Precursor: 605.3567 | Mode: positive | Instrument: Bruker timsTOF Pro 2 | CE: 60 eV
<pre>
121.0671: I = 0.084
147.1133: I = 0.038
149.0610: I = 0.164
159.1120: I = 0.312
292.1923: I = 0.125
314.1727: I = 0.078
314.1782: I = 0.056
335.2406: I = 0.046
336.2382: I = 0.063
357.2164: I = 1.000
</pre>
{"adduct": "[2M+Na]+", "formula": "C17H25NO3", "fragments": "314.1727 C17H25NNaO3+, 149.0610 C9H9O2+", "smiles": "N1(C(=O)c2cccc(OCC)c2)CCOCC1CC(C)C"}
